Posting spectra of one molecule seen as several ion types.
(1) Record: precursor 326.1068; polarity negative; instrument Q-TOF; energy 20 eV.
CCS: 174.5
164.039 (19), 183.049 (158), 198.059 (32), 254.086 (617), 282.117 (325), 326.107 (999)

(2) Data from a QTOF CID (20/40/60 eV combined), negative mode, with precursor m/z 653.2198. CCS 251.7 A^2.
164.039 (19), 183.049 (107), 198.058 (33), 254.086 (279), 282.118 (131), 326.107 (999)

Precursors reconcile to 327.1141 from 326.1068 as [M-H]-; 327.1135 from 653.2198 as [2M-H]-.
formula	C15H21NO5S
fragments	from the [M-H]- precursor, 282.117 C14H20NO3S-; 254.086 C12H16NO3S-; 198.059 C9H12NO2S-; 183.049 C9H11O2S-
smiles	CC(C)c1ccc(C(=O)O)cc1S(=O)(=O)N1CCC(O)C1C
